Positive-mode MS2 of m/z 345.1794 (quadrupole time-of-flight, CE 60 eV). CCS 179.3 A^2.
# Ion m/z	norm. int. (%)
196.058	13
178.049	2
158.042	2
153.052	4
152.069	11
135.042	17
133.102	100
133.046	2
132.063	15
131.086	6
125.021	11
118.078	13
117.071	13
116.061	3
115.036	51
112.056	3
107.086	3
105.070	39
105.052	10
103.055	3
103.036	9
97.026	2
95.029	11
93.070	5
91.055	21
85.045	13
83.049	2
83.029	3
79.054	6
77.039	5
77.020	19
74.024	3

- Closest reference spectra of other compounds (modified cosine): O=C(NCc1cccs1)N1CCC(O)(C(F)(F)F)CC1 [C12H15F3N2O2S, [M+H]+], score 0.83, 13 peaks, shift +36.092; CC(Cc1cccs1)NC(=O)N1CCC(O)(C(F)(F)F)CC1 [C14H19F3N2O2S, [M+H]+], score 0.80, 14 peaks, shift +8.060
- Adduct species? [M+H]+
- Write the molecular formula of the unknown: C17H23F3N2O2
- Elemental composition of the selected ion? C17H24F3N2O2+
- Which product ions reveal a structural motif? 91.055 = benzyl/tropylium
- Proposed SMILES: Cc1cc(C)c(CNC(=O)N2CCC(O)(C(F)(F)F)CC2)c(C)c1
